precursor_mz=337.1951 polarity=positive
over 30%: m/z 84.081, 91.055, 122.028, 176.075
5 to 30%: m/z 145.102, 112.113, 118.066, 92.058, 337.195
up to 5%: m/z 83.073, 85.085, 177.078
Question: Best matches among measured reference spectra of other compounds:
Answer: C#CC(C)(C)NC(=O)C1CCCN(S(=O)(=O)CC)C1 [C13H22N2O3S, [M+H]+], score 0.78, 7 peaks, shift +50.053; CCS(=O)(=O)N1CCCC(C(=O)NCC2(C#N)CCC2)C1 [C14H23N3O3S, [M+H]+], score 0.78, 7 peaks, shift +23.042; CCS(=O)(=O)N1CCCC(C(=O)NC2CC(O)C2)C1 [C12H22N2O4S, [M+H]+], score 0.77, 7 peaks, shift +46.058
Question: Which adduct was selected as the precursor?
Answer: [M+H]+
Question: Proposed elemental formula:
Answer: C18H28N2O2S
Question: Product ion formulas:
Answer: 176.075 C7H14NO2S+, 145.102 C11H13+, 122.028 C3H8NO2S+, 112.113 C7H14N+, 91.055 C7H7+, 84.081 C5H10N+, 83.073 C5H9N+
Question: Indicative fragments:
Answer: 91.055 = benzyl/tropylium, 84.081 = tetrahydropyridinium (piperidine type)
Question: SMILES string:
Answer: C1CN(S(=O)(=O)CC)CCC1NC1CCC(c2ccccc2)C1
Question: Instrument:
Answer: Bruker timsTOF Pro 2
Question: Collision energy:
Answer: 40 eV
Question: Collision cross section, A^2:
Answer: 182.4
